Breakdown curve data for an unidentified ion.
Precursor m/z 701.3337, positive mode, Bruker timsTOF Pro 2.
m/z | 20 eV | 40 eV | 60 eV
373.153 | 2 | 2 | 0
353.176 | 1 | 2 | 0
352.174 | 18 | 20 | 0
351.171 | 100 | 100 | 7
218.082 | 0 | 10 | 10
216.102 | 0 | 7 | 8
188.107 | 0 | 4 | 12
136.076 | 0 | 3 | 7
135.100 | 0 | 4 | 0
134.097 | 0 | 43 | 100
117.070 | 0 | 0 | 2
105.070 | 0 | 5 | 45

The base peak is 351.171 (C21H23N2O3+) when the collision energy is low and 134.097 (C9H12N+) when it is high.
adduct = [2M+H]+
fragments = 351.171 C21H23N2O3+, 188.107 C12H14NO+, 134.097 C9H12N+, 105.070 C8H9+
formula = C21H22N2O3
smiles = O=C1CC(C(=O)N2CCOc3ccccc32)CN1CCc1ccccc1
